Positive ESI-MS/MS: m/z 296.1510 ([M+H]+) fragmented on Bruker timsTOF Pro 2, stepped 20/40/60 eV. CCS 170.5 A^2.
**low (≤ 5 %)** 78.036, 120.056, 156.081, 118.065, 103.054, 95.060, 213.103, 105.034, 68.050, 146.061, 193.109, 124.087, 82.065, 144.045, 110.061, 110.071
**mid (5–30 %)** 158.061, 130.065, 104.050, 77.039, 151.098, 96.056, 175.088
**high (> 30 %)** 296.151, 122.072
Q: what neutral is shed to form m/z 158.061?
C6H10N4
Characteristic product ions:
77.039 = phenyl
Give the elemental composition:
C16H17N5O
Putative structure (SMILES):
c1ccc(-c2cc(CNC3CCc4ncnn4C3)on2)cc1
Molecule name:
N-[(3-phenyl-1,2-oxazol-5-yl)methyl]-5H,6H,7H,8H-[1,2,4]triazolo[1,5-a]pyridin-6-amine
